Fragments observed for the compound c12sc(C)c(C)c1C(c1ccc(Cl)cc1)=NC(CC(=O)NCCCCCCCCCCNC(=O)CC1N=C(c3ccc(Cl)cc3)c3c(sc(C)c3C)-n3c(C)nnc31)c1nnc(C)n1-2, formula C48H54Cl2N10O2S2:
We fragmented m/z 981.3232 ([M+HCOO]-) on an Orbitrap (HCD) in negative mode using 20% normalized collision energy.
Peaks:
935.317 1.00
579.230 0.61
553.252 0.22
355.077 0.49
